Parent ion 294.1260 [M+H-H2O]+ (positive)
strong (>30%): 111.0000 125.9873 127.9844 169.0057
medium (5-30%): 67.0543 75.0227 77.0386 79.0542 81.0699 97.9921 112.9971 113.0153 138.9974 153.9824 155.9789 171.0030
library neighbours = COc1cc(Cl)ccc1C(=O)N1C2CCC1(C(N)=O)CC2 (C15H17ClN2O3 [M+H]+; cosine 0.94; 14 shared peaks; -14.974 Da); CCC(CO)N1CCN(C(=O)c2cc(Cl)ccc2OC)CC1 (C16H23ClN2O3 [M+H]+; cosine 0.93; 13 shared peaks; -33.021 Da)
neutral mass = 311.1288
candidate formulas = C16H22ClNO3 (+1.5 ppm), C12H23FNO5P (-1.6 ppm), C11H22FN3O4S (-7.1 ppm); 36 CHNOPSFCl formulas within 10 ppm
formula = C16H22ClNO3
fragments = 169.0057 C8H6ClO2+, 153.9824 C7H3ClO2+, 125.9873 C6H3ClO+, 111.0000 C6H4Cl+, 77.0386 C6H5+
diagnostic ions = 77.0386 = phenyl
smiles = COc1cc(Cl)ccc1C(=O)NCC1(O)CCCCCC1
name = 4-chloro-N-[(1-hydroxycycloheptyl)methyl]-2-methoxybenzamide
instrument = Bruker timsTOF Pro 2
collision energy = 60 eV
ccs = 170.8
